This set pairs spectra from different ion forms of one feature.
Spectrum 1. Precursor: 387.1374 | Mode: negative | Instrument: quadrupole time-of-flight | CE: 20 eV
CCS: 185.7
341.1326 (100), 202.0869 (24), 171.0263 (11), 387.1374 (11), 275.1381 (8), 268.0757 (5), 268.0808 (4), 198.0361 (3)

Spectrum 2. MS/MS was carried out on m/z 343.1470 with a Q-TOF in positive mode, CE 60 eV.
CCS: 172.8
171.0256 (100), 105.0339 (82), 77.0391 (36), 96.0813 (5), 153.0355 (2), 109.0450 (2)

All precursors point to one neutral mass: 342.1392 from 387.1374 as [M+HCOO]-, 342.1397 from 343.1470 as [M+H]+.
formula: C16H20F2N2O4
fragments: from the [M+HCOO]- precursor, 341.1326 C16H19F2N2O4-; 268.0808 C13H12F2NO3-; 202.0869 C12H12NO2-; 171.0263 C8H5F2O2-
smiles: CNC(=O)CC1(O)CCCN(Cc2cccc3c2OC(F)(F)O3)C1
name: 2-{1-[(2,2-difluoro-1,3-dioxaindan-4-yl)methyl]-3-hydroxypiperidin-3-yl}-N-methylacetamide
